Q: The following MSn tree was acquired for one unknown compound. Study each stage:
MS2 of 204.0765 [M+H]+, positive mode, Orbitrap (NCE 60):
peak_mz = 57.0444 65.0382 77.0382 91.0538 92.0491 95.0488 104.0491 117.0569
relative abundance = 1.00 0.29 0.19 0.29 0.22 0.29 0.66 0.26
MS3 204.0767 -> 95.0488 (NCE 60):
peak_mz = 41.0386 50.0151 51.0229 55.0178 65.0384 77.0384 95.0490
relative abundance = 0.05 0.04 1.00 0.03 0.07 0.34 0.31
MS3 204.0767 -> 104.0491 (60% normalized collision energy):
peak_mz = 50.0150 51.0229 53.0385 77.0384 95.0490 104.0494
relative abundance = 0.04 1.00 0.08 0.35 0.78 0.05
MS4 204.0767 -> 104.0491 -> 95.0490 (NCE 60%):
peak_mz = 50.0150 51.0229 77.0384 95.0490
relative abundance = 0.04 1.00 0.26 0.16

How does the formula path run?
C10H10N3O2+ -(C4H3N3O)-> C6H7O+
- Provide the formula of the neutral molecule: C10H9N3O2
- Propose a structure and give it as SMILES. Cn1ncnc1-c1ccc(C(=O)O)cc1
